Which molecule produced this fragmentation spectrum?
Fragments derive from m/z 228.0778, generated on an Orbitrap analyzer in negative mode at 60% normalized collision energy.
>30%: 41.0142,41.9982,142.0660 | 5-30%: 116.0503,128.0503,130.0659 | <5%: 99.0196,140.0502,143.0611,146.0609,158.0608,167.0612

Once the [M-H]- adduct is accounted for, M = 228.0778 + 1.0073 = 229.0851 Da.
How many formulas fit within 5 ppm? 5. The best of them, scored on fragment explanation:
C12H11N3O2 -0.2 ppm, 100%
C9H15ClF3N +2.5 ppm, 0%
C7H12ClN7 +3.5 ppm, 47%
C7H14F3N3S -4.3 ppm, 46%
C6H17Cl2N5 -4.5 ppm, 1%
Annotation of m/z 142.0660 as C10H8N- requires C12H11N3O2; C7H12ClN7 cannot supply it.
Formula C12H11N3O2 matches the most product ion signal (-0.2 ppm, 9 rings plus double bonds).
Given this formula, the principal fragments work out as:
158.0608 C10H8NO-, loss of C2H2N2O
142.0660 C10H8N-, loss of C2H2N2O2
130.0659 C9H8N-, loss of C3H2N2O2
128.0503 C9H6N-, loss of C3H4N2O2
116.0503 C8H6N-, loss of C4H4N2O2
41.9982 CNO-, loss of C11H10N2O; cyanate
41.0142 CHN2-, loss of C11H9NO2
Taken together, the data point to (5R)-2-imino-5-(1H-indol-3-ylmethyl)-5H-1,3-oxazol-4-ol (C12H11N3O2; NC1=NC(=O)C(Cc2c[nH]c3ccccc23)O1).
